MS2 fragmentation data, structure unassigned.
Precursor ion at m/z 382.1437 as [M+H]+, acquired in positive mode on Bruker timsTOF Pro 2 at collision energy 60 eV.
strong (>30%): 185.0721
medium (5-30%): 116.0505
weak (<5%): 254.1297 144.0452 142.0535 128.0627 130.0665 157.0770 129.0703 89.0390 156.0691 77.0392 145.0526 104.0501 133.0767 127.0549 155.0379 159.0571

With [M+H]+ as the ion type, we get M = 382.1437 - 1.0073 = 381.1364.
My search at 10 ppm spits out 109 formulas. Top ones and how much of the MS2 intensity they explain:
C15H17F2N7O3 +0.9 ppm, 100%
C17H23N3O5S +1.5 ppm, 100%
C18H19N7OS -2.0 ppm, 100%
C20H20ClN5O +2.1 ppm, 100%
Same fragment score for C20H20ClN5O and C15H17F2N7O3; reported formula C20H20ClN5O (error +2.1 ppm, RDBE 13).
Explained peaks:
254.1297 C15H16N3O+, loss of C5H5ClN2
130.0665 C9H8N+, loss of C11H13ClN4O
116.0505 C8H6N+, loss of C12H15ClN4O
Formula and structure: C20H20ClN5O; Cc1nn(-c2ccccc2)cc1C(=O)N1CCN(c2ccncc2Cl)CC1
